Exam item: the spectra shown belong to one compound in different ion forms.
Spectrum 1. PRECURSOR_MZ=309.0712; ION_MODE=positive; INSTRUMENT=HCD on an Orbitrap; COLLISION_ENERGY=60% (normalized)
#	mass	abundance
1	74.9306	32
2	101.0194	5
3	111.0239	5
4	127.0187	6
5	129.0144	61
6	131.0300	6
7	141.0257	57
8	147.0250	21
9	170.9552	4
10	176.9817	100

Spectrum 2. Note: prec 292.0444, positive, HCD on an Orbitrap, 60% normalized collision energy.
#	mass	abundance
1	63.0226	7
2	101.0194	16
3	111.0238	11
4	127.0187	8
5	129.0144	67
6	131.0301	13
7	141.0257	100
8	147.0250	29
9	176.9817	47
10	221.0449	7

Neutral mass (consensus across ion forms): 291.0374 from 309.0712 as [M+NH4]+; 291.0371 from 292.0444 as [M+H]+
Question: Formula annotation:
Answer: C11H11F2NO4S
Question: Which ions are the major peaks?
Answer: from the [M+H]+ precursor, 176.9817 C6H3F2O2S+, 63.0226 C5H3+
Question: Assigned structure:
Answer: O=C(O)C1CCCN1S(=O)(=O)c1c(F)cccc1F
